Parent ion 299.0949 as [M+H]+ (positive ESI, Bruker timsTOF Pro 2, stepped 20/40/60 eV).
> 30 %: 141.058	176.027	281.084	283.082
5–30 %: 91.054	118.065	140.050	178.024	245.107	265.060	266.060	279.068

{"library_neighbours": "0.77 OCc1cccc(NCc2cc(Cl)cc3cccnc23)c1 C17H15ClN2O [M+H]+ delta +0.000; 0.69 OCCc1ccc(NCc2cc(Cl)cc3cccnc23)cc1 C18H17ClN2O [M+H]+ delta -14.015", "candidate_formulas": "C17H15ClN2O (+1.1 ppm), C15H11FN4O2 (+3.4 ppm), C15H20ClO2P (-4.4 ppm), C18H10N4O (+7.3 ppm), C12H12F6N2 (-9.5 ppm); 46 CHNOPSFCl formulas within 10 ppm", "formula": "C17H15ClN2O", "neutral_losses": "H2O (water) to 281.084", "diagnostic_ions": "91.054 = benzyl/tropylium", "smiles": "C(O)c1ccccc1NCc1cc(Cl)cc2cccnc12"}
